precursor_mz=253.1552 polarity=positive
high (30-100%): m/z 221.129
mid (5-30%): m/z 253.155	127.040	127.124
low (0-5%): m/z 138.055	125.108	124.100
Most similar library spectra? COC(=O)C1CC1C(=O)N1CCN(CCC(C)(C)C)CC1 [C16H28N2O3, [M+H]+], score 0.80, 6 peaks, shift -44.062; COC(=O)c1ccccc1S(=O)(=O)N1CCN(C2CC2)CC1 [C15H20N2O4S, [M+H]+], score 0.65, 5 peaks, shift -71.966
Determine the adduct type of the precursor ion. [M+H]+
Exact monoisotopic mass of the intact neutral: 252.1474
Determine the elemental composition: C13H20N2O3
Structural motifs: ester; amide; methoxy; tertiary amine; piperazine
Enter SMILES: COC(=O)C1CC1C(=O)N1CCN(C2CC2)CC1
Instrument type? Bruker timsTOF Pro 2
Which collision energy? 20 eV
CCS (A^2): 151.6
